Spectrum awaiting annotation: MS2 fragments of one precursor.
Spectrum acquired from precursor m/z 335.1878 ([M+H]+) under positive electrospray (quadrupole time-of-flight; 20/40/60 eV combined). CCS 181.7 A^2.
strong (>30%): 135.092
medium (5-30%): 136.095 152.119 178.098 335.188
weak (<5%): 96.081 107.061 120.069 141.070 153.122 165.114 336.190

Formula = C20H22N4O
Smiles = O=C(NCc1ccc2ccccc2c1)NCc1cn2c(n1)CCCC2
